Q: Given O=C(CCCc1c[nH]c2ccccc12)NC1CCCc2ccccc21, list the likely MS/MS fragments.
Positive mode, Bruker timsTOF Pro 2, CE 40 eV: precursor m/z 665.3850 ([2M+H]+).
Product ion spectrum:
strong (>30%): 131.0854 [C10H11+] 186.0921 [C12H12NO+]
medium (5-30%): 203.1182 [C12H15N2O+]
weak (<5%): 333.1967 [C22H25N2O+]
